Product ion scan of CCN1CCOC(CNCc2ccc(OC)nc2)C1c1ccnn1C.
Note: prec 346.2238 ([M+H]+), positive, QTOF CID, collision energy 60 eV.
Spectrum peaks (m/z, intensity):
strong (>30%): 108.045 [C6H6NO+] 122.060 [C7H8NO+] 125.072 [C6H9N2O+]
medium (5-30%): 85.053 93.057 [C6H7N+] 94.066 [C6H8N+] 96.069 [C5H8N2+] 114.092 [C6H12NO+] 123.068 124.076 [C7H10NO+] 151.087 [C8H11N2O+]
weak (<5%): 72.082 [C4H10N+] 78.034 [C5H4N+] 92.050 [C6H6N+] 95.061 [C5H7N2+] 141.102 [C7H13N2O+]
